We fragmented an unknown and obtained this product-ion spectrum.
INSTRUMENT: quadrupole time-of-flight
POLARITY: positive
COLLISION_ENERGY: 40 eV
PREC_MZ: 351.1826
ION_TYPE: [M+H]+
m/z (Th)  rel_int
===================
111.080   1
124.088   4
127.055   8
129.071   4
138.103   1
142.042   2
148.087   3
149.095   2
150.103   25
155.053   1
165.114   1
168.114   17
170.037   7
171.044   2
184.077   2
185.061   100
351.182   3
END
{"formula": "C20H22N4O2", "smiles": "c1cccc2cc(OC)c(C(=O)NC3CCc4nnc(CC)n4C3)cc12"}
